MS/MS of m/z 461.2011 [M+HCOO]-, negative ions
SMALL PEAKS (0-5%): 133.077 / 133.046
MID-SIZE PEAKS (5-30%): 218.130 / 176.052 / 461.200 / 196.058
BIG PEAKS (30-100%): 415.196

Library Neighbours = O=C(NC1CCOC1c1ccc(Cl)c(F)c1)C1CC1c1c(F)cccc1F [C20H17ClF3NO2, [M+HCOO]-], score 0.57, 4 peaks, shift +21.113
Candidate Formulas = C22H26F2N4O2 (+1.2 ppm), C15H34FN4O4PS (+1.6 ppm), C19H39Cl2O3P (+3.6 ppm), C15H31F2N4O5P (+6.9 ppm), C20H25F5N4 (+7.1 ppm); 110 CHNOPSFCl formulas within 10 ppm
Formula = C22H26F2N4O2
Neutral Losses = CH2O2 (formic acid from the adduct) to 415.196
Smiles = CC(C)NC(=O)c1cnn2c1CC(CNC(=O)C1CC1c1c(F)cccc1F)CC2
Instrument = Bruker timsTOF Pro 2
Collision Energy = stepped 20/40/60 eV
Ccs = 210.4
